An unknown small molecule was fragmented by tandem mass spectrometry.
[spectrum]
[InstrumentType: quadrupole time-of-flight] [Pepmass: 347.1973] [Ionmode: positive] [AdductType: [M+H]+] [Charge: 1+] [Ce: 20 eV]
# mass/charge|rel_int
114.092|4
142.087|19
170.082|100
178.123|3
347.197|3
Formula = C19H26N2O4
Smiles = CC1(C)CN(C(=O)CN2CCCCC(O)C2=O)Cc2ccccc2O1
